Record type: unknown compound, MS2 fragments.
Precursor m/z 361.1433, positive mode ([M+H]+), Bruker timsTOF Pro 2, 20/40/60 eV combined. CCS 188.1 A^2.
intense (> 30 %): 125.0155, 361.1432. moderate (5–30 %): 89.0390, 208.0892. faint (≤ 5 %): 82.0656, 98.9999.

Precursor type [M+H]+; M(neutral) = 361.1433 - 1.0073 = 360.1360 Da.
formula_candidates=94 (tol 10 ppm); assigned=C18H21ClN4O2; error=+2.0 ppm; rdbe=10
My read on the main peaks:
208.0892 C12H15ClN+, loss of C6H7N3O2
125.0155 C7H6Cl+, loss of C11H16N4O2; chlorobenzyl
89.0390 C7H5+, loss of C11H17ClN4O2
Which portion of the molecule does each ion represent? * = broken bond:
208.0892 *C1CCN(Cc2ccc(Cl)cc2)CC1
125.0155 *Cc1ccc(Cl)cc1
89.0390 *Cc1ccc(*)cc1
Annotation: COc1ccc(C(=O)NC2CCN(Cc3ccc(Cl)cc3)CC2)nn1, C18H21ClN4O2
